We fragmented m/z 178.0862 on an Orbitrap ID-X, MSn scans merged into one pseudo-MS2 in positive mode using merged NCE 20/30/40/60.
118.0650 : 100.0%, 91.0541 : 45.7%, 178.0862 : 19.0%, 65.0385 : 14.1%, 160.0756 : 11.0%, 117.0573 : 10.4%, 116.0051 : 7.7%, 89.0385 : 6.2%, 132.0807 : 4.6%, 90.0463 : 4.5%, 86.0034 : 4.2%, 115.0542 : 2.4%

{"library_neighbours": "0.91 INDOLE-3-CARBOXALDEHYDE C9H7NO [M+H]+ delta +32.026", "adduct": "[M+H]+", "formula": "C10H11NO2", "diagnostic_ions": "91.0541 = benzyl/tropylium", "smiles": "O=C(O)CC1CNc2ccccc21"}
